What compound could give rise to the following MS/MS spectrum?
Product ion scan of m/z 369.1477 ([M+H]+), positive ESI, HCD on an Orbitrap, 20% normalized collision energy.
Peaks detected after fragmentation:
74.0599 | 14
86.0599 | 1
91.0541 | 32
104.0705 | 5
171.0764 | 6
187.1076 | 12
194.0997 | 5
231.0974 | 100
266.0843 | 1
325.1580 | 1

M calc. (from [M+H]+): 369.1477 - 1.0073 = 368.1404 Da
53 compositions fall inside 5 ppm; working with C17H24N2O5S (-0.5 ppm; RDBE 7).
Fragment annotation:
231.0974 C9H15N2O5+, loss of C8H10S
194.0997 C11H16NS+, loss of C6H9NO5
187.1076 C8H15N2O3+, loss of C9H10O2S
171.0764 C7H11N2O3+, loss of C10H14O2S
104.0705 C4H10NO2+, loss of C13H15NO3S
91.0541 C7H7+, loss of C10H18N2O5S; benzyl/tropylium
74.0599 C3H8NO+, loss of C14H17NO4S
Assign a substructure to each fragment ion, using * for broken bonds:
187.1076 *CCC(N*)C(=O)NC(C)C(=O)OC
171.0764 *CC(N*)C(=O)NC(C)C(=O)OC
104.0705 *NC(C)C(=O)OC
91.0541 *Cc1ccccc1
Structure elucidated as COC(=O)C(C)NC(=O)C(CCSC)NC(=O)OCc1ccccc1; its formula is C17H24N2O5S.
